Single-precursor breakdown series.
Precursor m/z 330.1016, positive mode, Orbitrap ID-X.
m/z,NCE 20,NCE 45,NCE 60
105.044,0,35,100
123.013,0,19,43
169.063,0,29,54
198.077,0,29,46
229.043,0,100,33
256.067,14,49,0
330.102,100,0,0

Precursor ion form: [M+H]+
Q: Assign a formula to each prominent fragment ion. 198.077 C10H8N5+
Molecular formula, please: C15H15N5O2S
Structure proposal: CCOC(=O)C(C)Sc1ccc2nnc(-c3cccnc3)n2n1
